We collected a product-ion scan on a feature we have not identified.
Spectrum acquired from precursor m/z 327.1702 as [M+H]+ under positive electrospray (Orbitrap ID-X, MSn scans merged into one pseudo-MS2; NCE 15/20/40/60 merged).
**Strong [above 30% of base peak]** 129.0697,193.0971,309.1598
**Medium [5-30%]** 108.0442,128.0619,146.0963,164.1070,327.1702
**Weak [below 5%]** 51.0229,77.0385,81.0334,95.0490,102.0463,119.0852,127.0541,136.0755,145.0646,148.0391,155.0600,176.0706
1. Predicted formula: C19H22N2O3
2. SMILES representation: CCOc1ccc(NC(=O)NCC2(O)Cc3ccccc3C2)cc1
